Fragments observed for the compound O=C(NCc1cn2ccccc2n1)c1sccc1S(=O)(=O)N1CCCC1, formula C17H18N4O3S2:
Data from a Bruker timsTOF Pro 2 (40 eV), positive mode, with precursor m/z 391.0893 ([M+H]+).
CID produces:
105.0452:7 131.0610:100[C8H7N2+] 174.9528:13[C5H3O3S2+] 201.9635:3[C6H4NO3S2+] 244.0104:5[C9H10NO3S2+] 320.0169:2[C13H10N3O3S2+]
Collision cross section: 186.4
